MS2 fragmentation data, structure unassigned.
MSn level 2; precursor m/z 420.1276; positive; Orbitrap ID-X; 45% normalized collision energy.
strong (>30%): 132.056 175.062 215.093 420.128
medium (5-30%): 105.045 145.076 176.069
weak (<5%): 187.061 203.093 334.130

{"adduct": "[M+H]+", "neutral_mass": "419.1205", "formula": "C19H16F3N5O3", "groups": "amide, benzene ring, pyridine, trifluoromethyl", "smiles": "O=C(Cn1nc(-c2cccnc2)n(C2CC2)c1=O)Nc1ccc(OC(F)(F)F)cc1"}
